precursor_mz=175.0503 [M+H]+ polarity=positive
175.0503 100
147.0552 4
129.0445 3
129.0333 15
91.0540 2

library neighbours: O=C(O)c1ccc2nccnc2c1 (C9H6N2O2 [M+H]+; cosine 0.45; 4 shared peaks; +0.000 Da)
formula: C9H6N2O2
smiles: O=C(O)c1cc2ccccc2nn1
name: cinnoline-3-carboxylic acid
instrument: Orbitrap ID-X
collision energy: NCE 20%
